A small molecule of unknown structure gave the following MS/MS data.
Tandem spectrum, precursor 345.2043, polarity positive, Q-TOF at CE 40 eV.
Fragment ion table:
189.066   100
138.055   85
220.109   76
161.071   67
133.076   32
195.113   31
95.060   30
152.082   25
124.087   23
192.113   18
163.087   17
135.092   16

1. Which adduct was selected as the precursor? [M+H]+
2. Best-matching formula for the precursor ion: C17H25N6O2+
3. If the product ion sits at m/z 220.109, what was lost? C6H11N3
4. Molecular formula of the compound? C17H24N6O2
5. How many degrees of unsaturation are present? 9
6. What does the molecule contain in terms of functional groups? amide; lactam; imidazole; pyrazole
7. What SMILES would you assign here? CN(CCn1cccn1)C(=O)C1CCC(=O)N(C)C1c1nccn1C
